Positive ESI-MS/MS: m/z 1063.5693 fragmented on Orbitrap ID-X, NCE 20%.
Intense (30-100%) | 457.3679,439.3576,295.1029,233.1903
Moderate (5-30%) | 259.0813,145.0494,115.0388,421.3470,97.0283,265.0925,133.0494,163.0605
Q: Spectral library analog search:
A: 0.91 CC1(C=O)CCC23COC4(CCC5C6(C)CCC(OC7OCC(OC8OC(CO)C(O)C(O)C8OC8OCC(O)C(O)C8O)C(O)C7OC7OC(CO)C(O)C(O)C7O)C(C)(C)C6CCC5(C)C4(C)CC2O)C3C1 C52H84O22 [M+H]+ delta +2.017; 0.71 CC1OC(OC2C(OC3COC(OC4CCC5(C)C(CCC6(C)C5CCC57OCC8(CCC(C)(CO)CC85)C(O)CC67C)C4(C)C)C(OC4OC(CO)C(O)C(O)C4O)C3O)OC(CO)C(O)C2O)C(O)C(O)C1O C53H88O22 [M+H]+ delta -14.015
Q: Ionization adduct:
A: [M+H]+
Q: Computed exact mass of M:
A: 1062.5611
Q: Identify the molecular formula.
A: C52H86O22
Q: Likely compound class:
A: Lipids and lipid-like molecules > Prenol lipids > Triterpenoids
Q: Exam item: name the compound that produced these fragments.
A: desglucoanagalloside B
Q: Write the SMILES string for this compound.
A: CC1(C)CCC23COC4(CCC5C6(C)CCC(OC7OCC(OC8OC(CO)C(O)C(O)C8OC8OCC(O)C(O)C8O)C(O)C7OC7OC(CO)C(O)C(O)C7O)C(C)(CO)C6CCC5(C)C4(C)CC2O)C3C1
Q: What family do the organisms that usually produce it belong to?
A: Primulaceae
